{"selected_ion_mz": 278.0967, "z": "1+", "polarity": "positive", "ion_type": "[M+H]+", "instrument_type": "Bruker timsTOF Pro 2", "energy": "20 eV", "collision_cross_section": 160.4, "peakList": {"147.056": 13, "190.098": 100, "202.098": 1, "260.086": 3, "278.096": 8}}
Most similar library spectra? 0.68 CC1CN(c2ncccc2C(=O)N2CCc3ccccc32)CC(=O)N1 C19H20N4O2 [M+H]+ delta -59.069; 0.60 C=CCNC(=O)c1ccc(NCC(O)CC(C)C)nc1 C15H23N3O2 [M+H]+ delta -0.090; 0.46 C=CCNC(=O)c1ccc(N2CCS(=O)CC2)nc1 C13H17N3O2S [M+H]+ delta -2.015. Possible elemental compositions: C10H13F6NO (-2.6 ppm), C11H20NO3PS (-2.6 ppm), C13H15N3O2S (+3.3 ppm), C8H15F4N3OS (+8.0 ppm), C8H13F2N7S (-9.7 ppm); 32 CHNOPSFCl formulas within 10 ppm. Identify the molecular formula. C13H15N3O2S. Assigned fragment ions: 190.098 C10H12N3O+, 147.056 C8H7N2O+. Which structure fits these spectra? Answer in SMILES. CSCC(=O)N(C)Cc1nc2ccccc2c(=O)[nH]1.
